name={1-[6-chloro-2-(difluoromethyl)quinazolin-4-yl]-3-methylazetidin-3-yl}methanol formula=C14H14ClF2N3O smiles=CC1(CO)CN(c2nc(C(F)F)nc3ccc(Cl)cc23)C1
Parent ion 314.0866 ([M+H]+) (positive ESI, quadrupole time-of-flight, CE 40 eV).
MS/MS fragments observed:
s, above 30% of base peak: 222.024 / 242.030 [C10H7ClF2N3+]. m, 5-30%: 163.007 / 230.030 [C9H7ClF2N3+] / 314.086 [C14H15ClF2N3O+]. w, below 5%: 85.065 [C5H9O+] / 195.013 / 207.061 / 210.023 [C9H6ClFN3+] / 284.077 [C13H13ClF2N3+].
